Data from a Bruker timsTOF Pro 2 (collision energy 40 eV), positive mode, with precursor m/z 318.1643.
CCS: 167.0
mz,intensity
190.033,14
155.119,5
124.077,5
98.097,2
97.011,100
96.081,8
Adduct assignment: [M+H]+. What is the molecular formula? C17H23N3OS. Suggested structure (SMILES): CNCC1CCCN(C(=O)c2cccn2Cc2cccs2)C1.
